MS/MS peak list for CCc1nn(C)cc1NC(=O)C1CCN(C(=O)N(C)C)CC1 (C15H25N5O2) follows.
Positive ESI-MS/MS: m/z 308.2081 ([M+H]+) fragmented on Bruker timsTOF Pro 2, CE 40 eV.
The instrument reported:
| m/z | rel. int. |
|---|---|
| 112.0759 | 100 |
| 84.0809 | 59 |
| 152.0823 | 49 |
| 72.0447 | 40 |
| 124.0878 | 39 |
| 220.1447 | 38 |
| 94.0653 | 12 |
| 110.0606 | 10 |
| 126.1031 | 9 |
| 95.0612 | 4 |
| 176.1181 | 4 |
| 83.0619 | 3 |
| 67.0553 | 3 |
| 192.1108 | 3 |
| 263.1482 | 3 |
| 263.1398 | 2 |
CCS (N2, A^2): 178.2
